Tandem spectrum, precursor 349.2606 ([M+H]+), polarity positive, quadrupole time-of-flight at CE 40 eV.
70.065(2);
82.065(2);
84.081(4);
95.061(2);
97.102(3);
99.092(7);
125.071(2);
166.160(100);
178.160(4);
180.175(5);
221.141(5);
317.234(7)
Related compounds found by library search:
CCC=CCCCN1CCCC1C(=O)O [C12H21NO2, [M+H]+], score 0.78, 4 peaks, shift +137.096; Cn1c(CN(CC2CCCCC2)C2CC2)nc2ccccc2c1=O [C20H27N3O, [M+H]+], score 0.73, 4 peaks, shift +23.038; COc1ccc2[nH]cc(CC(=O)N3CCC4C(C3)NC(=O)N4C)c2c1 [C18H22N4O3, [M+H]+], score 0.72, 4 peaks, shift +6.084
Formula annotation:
C19H32N4O2
Neutral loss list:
CH4O (methanol) to 317.234
Please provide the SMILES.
COC(C(=O)NCC1CCCN1CC1CCCCC1)c1cnn(C)c1
